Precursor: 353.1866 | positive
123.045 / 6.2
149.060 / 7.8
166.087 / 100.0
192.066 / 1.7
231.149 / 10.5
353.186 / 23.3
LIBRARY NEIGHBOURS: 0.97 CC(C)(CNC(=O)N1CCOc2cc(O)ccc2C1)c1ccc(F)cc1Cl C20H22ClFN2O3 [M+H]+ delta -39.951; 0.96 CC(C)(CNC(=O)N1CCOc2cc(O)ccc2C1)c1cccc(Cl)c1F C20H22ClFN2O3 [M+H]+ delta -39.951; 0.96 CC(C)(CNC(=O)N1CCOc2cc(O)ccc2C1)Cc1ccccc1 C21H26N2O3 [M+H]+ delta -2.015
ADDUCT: [M+H]+
NEUTRAL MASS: 352.1787
CANDIDATE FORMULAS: C15H30Cl2N4O (-1.0 ppm), C21H24N2O3 (+1.8 ppm), C11H25FN8O2S (-3.4 ppm), C17H30ClFO4 (-6.6 ppm), C9H21F5N8O (+9.9 ppm); 50 CHNOPSFCl formulas within 10 ppm
FORMULA: C21H24N2O3
GROUPS: phenol; urea; benzene ring
NAME: 8-hydroxy-N-[(2-methyl-2,3-dihydro-1H-inden-2-yl)methyl]-2,3,4,5-tetrahydro-1,4-benzoxazepine-4-carboxamide
SMILES: CC1(CNC(=O)N2CCOc3cc(O)ccc3C2)Cc2ccccc2C1
INSTRUMENT: Bruker timsTOF Pro 2
COLLISION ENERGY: 20 eV
CCS: 181.6
